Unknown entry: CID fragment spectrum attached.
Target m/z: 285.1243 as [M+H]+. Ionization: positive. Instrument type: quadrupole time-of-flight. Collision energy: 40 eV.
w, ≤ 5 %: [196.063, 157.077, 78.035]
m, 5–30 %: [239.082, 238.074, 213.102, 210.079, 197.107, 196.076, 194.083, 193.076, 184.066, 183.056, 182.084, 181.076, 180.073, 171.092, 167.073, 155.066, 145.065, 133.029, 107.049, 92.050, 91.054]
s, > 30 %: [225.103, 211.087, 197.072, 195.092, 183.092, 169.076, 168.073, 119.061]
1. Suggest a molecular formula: C16H16N2O3
2. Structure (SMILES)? CC(=Cc1ccc(OCCC(=O)O)cc1)c1cnccn1
